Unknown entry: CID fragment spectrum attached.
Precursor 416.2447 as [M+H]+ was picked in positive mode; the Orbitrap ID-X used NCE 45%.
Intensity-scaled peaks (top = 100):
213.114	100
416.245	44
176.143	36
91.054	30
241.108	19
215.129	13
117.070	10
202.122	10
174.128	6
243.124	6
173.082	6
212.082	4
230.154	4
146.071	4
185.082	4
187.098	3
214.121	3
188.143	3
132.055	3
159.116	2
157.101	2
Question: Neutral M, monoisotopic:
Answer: 415.2372
Question: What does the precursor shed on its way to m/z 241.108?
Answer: C12H17N
Question: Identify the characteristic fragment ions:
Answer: 91.054 = benzyl/tropylium
Question: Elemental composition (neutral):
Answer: C25H29N5O
Question: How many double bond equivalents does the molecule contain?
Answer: 14
Question: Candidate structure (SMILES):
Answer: O=C(C1CCCN(c2cnc3nccnc3c2)C1)N1CCC(Cc2ccccc2)CC1
Question: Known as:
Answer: 3-(4-BENZYLPIPERIDINE-1-CARBONYL)-1-{PYRIDO[2,3-B]PYRAZIN-7-YL}PIPERIDINE
